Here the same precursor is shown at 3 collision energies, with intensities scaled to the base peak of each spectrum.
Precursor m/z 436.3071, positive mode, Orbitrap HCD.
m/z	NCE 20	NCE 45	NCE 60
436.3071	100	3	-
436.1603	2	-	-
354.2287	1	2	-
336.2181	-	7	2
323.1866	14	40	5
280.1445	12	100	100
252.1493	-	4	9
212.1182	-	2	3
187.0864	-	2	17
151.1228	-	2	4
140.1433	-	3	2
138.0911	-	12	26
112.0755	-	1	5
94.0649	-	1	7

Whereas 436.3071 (C26H38N5O+) is the most intense fragment under gentle conditions, 280.1445 (C17H18N3O+) prevails under harsh ones.
Q: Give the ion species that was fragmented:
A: [M+H]+
Q: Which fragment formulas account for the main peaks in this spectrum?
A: 323.1866 C19H23N4O+, 280.1445 C17H18N3O+, 138.0911 C8H12NO+
Q: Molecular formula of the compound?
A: C26H37N5O
Q: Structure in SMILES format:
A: Cc1ccc(-c2ccc(N3CCCC(C(=O)NCCN(C)C4CCCCC4)C3)nn2)cc1
